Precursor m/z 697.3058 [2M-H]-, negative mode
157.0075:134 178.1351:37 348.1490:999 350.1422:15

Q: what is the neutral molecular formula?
C16H23N5O2S
Formula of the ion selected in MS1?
C32H45N10O4S2-
Identify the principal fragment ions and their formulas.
178.1351 C10H16N3-; 157.0075 C5H5N2O2S-
Contained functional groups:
sulfonamide, pyridine, piperidine
Proposed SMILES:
CC(C)c1nc(CC2CCN(S(=O)(=O)c3cccnc3)CC2)n[nH]1
Instrument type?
Bruker timsTOF Pro 2
Energy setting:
stepped 20/40/60 eV
CCS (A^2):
265.0
